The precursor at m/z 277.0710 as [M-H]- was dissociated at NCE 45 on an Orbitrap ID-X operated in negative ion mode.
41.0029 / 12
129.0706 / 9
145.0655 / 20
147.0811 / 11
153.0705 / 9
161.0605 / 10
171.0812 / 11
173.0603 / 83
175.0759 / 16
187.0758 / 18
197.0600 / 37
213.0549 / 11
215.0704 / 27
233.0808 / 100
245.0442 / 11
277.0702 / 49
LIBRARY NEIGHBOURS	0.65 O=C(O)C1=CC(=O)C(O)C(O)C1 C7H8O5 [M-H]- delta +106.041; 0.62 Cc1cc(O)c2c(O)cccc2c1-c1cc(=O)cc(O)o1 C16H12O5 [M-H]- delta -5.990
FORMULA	C14H14O6
FRAGMENTS	233.0808 C13H13O4-, 215.0704 C13H11O3-, 197.0600 C13H9O2-, 187.0758 C12H11O2-, 175.0759 C11H11O2-, 173.0603 C11H9O2-, 145.0655 C10H9O-, 41.0029 C2HO-
SMILES	CC12CC(O)C(O)C=C1c1cc(O)cc(O)c1C(=O)O2
